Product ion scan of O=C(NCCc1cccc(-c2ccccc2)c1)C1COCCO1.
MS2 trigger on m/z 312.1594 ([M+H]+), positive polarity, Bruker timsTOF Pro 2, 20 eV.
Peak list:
87.0440 [21]; 179.0860 [4]; 181.1019 [100]; 198.1285 [49]; 312.1599 [67]
